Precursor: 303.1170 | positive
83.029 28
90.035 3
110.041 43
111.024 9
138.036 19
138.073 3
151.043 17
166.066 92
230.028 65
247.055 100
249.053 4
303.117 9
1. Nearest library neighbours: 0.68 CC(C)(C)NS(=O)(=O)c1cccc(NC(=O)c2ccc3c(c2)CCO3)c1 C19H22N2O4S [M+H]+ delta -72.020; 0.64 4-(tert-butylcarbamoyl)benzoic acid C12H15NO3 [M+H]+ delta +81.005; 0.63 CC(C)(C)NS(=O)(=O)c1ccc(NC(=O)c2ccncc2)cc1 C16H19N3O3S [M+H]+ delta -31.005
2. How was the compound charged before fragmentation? [M+H]+
3. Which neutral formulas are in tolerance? C13H19FN2O3S (-1.1 ppm), C14H23O3PS (-2.7 ppm), C10H20F2N2O4S (-4.8 ppm), C7H17F2N6O3P (+9.7 ppm), C13H14N6O3 (-10.0 ppm); 48 CHNOPSFCl formulas within 10 ppm
4. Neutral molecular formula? C13H19FN2O3S
5. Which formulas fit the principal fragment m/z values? 247.055 C9H12FN2O3S+; 230.028 C9H9FNO3S+; 166.066 C9H9FNO+
6. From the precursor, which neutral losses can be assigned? C4H8 (butene) to 247.055
7. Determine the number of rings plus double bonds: 5
8. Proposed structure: CCC(=O)Nc1ccc(F)c(S(=O)(=O)NC(C)(C)C)c1
9. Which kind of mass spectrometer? Bruker timsTOF Pro 2
10. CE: stepped 20/40/60 eV
11. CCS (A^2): 175.4
